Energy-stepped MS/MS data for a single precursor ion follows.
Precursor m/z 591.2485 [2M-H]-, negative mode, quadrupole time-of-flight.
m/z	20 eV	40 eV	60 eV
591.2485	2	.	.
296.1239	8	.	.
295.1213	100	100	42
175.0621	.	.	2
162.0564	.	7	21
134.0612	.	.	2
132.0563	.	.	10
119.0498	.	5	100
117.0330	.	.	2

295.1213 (C16H15N4O2-) dominates at low energy and 119.0498 (C8H7O-) at high energy.
fragments	295.1213 C16H15N4O2-, 162.0564 C9H8NO2-, 132.0563 C7H6N3-, 119.0498 C8H7O-
formula	C16H16N4O2
smiles	CC(NC(=O)c1ccnc2c1ncn2C)c1cccc(O)c1
name	N-[(1R)-1-(3-hydroxyphenyl)ethyl]-3-methyl-3H-imidazo[4,5-b]pyridine-7-carboxamide
